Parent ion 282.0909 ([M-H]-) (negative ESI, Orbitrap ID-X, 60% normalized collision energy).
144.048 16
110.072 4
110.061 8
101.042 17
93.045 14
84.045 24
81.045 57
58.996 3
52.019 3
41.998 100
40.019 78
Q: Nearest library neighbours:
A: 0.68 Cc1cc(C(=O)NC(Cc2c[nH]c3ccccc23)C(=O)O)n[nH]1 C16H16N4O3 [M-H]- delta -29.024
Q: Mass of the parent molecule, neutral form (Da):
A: 283.0991
Q: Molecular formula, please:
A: C12H17N3O3S
Q: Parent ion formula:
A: C12H16N3O3S-
Q: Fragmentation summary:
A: 144.048 C6H10NOS-, 110.061 C6H8NO-, 101.042 C5H9S-, 93.045 C5H5N2-, 84.045 C4H6NO-, 81.045 C4H5N2-, 41.998 CNO-, 40.019 C2H2N-
Q: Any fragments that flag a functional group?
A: 41.998 = cyanate
Q: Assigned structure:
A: O=C(O)c1cc(CCNC(=O)C2CCSCC2)[nH]n1
